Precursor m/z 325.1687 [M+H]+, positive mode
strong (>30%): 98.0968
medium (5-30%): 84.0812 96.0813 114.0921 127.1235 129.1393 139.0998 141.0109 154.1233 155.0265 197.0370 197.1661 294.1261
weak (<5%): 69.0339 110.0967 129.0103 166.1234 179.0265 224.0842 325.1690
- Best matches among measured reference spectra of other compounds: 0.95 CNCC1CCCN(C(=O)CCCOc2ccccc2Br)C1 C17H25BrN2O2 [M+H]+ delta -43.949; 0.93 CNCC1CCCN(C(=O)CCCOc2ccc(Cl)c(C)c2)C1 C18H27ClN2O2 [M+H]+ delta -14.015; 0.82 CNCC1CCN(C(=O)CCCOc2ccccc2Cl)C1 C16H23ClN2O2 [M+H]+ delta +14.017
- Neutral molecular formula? C17H25ClN2O2
- Fragment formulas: 197.1661 C11H21N2O+; 129.1393 C7H17N2+; 127.1235 C7H15N2+; 98.0968 C6H12N+; 84.0812 C5H10N+
- Anything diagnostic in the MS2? 84.0812 = tetrahydropyridinium (piperidine type)
- Substructures: amide, secondary amine, benzene ring, piperidine, aryl chloride
- Deduced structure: CNCC1CCCN(C(=O)CCCOc2ccccc2Cl)C1
- Which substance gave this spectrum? 4-(2-chlorophenoxy)-1-{3-[(methylamino)methyl]piperidin-1-yl}butan-1-one
- MS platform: Bruker timsTOF Pro 2
- Which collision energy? 40 eV
- Collision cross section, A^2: 167.7
